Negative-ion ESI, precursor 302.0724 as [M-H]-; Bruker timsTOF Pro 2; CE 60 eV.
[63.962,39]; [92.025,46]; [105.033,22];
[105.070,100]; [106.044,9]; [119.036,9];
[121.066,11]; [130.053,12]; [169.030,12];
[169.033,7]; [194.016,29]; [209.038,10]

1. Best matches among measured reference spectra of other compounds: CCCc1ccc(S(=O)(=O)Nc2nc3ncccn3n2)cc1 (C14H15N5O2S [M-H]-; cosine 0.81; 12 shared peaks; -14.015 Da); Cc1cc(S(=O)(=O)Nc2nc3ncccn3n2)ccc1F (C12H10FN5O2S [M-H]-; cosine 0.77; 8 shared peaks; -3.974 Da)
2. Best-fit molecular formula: C13H13N5O2S
3. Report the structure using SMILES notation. CCc1ccc(S(=O)(=O)Nc2nc3ncccn3n2)cc1
4. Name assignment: 4-ethyl-N-{[1,2,4]triazolo[1,5-a]pyrimidin-2-yl}benzene-1-sulfonamide
